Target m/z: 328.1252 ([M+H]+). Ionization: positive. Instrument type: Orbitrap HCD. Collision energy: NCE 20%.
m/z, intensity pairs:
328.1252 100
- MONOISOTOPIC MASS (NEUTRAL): 327.1183
- Formulas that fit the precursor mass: C12H17N5O6 (+0.1 ppm), C18H15F2N3O (-1.2 ppm), C12H23ClFN3O2S (-1.3 ppm), C12H25NO5S2 (+1.6 ppm), C10H17ClF3N7 (-2.1 ppm); 27 CHNOPSFCl formulas within 5 ppm
- Neutral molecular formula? C18H15F2N3O
- Which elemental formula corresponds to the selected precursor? C18H16F2N3O+
- IHD? 12
